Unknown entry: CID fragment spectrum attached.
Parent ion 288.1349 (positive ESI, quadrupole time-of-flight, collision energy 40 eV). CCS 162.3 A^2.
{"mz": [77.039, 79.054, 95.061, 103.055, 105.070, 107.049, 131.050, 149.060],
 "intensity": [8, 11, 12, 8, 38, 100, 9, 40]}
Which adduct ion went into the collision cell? [M+H]+. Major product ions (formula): 149.060 C9H9O2+; 131.050 C9H7O+; 107.049 C7H7O+; 105.070 C8H9+; 103.055 C8H7+; 95.061 C5H7N2+; 79.054 C6H7+; 77.039 C6H5+. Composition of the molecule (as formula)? C15H17N3O3. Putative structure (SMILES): C(C(=O)O)c1ccc(CNC(=O)C(C)n2cccn2)cc1.
